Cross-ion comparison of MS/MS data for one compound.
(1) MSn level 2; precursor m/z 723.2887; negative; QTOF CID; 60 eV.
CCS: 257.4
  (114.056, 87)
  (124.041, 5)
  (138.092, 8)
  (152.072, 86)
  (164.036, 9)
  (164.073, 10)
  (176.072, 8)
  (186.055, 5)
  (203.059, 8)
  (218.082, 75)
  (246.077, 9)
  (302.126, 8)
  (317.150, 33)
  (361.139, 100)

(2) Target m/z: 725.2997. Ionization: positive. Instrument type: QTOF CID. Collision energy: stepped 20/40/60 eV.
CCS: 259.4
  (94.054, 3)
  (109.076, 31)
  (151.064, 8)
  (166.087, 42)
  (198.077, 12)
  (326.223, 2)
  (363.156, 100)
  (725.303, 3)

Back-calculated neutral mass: 362.1480 from 723.2887 as [2M-H]-, 362.1462 from 725.2997 as [2M+H]+.
{"formula": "C18H22N2O6", "fragments": "from the [2M-H]- precursor, 361.139 C18H21N2O6-; 317.150 C17H21N2O4-; 218.082 C12H12NO3-; 152.072 C8H10NO2-; 114.056 C5H8NO2-", "name": "(2R)-1-[1-(2,4-dimethoxyphenyl)-5-oxopyrrolidine-3-carbonyl]pyrrolidine-2-carboxylic acid", "smiles": "C(=O)(O)C1CCCN1C(=O)C1CC(=O)N(c2ccc(OC)cc2OC)C1"}
